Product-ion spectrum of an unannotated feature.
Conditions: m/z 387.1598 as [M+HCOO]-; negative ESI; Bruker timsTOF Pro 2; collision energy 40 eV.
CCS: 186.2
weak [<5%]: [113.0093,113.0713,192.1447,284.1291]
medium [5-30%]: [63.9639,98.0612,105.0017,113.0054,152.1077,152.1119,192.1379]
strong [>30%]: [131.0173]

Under [M+HCOO]-, neutral M equals 387.1598 - 44.9982 = 342.1616 Da.
formula_candidates=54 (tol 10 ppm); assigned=C16H26N2O4S; error=+0.8 ppm; rdbe=5
Fragment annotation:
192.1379 C12H18NO-, loss of C5H9NO5S
152.1077 C9H14NO-, loss of C8H13NO5S
131.0173 C5H7O2S-, loss of C12H20N2O4
113.0054 C5H5OS-, loss of C12H22N2O5
105.0017 C3H5O2S-, loss of C14H22N2O4
98.0612 C5H8NO-, loss of C12H19NO5S
63.9639 O2S-, loss of C17H27N2O4
Matched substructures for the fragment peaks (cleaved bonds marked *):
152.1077 *N(*)C(=O)CC1CC2CCC1C2
105.0017 *CCS(=O)(=O)C*
98.0612 *CC(*)CC(=O)NC
It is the C16H26N2O4S compound drawn as O=S1(=O)CCN(C(=O)CC2CC3CCC2C3)C(CC(=O)NC)C1.
